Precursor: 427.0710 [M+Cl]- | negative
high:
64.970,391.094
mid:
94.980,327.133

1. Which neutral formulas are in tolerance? C19H16ClF3N4 (+0.1 ppm), C16H19F3N2O4S (-0.4 ppm), C18H20ClF3O4 (+3.5 ppm), C21H16F4O3 (-5.0 ppm); 97 CHNOPSFCl formulas within 5 ppm
2. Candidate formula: C16H19F3N2O4S
3. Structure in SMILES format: O=C(NCc1ccc(OCC(F)(F)F)nc1)C1CC12CCS(=O)(=O)CC2
4. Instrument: Orbitrap ID-X
5. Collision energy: NCE 30
